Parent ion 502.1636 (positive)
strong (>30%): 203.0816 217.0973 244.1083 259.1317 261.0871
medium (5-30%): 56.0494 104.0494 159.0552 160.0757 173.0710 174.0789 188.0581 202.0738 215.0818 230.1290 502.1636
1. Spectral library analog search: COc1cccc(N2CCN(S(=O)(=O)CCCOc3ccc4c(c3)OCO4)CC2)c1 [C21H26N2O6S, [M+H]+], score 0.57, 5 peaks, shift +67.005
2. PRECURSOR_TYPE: [M+H]+
3. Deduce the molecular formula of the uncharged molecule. C24H27N3O7S
4. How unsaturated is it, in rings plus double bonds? 13
5. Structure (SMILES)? CC(C)Oc1ccc(S(=O)(=O)N2CCN(c3ccc(-c4ncco4)c(OCC(=O)O)c3)CC2)cc1
6. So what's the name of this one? Asapiprant
7. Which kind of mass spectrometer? Orbitrap ID-X, MSn scans merged into one pseudo-MS2
8. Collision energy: merged NCE 20/40/45/60
